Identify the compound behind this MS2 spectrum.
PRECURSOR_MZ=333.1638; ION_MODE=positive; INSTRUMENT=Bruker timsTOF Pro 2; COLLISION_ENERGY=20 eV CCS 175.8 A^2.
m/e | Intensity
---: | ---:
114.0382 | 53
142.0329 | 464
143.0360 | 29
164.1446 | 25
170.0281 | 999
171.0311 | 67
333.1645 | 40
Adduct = [M+H]+
Formula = C18H24N2O2S
Smiles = Cc1ccc(C)c(N(C(=O)Cn2c(C)c(C)sc2=O)C(C)C)c1
